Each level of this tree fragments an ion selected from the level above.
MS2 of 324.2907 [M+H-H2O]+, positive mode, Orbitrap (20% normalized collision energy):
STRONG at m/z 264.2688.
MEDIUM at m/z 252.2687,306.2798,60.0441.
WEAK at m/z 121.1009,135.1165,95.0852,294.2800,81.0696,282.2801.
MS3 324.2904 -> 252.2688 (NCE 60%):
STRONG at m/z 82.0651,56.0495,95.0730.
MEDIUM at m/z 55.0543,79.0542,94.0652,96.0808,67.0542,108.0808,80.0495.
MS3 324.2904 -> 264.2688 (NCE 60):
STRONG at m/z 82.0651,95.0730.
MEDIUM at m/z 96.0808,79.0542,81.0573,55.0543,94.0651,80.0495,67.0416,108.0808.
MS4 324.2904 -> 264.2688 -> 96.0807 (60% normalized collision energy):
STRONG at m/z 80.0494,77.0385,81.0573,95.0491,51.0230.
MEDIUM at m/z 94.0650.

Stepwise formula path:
C20H38NO2+ -(C3H4O2)-> C17H34N+
C20H38NO2+ -(C2H4O2)-> C18H34N+ -(C12H24)-> C6H10N+
Based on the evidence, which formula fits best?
C20H39NO3
Proposed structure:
CCCCCCCCCCCCCC=CC(O)C(CO)NC(C)=O
Library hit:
N-acetylsphingosine
